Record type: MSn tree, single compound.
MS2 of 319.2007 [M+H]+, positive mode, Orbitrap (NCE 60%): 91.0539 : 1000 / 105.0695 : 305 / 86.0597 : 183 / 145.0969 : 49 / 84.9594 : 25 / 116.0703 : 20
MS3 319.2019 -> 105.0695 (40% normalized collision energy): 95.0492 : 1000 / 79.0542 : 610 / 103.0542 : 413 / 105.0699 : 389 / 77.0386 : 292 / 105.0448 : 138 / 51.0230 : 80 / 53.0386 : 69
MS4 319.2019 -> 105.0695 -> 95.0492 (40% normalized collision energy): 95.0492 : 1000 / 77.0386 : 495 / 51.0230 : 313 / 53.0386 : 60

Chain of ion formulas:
C18H27N2O3+ -(C10H18N2O3)-> C8H9+
Question: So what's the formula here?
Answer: C18H26N2O3
Question: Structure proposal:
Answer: CNC(=O)C1CN(C(=O)C(Cc2ccccc2)C(C)C)CCO1
